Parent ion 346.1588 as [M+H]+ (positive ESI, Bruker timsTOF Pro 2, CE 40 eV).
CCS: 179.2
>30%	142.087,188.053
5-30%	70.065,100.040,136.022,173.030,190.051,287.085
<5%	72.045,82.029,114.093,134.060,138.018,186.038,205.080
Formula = C18H23N3O2S
Name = 4-[2-(1,3-benzothiazol-2-yl)pyrrolidin-1-yl]-4-oxo-N-propylbutanamide
Smiles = CCCNC(=O)CCC(=O)N1CCCC1c1nc2ccccc2s1
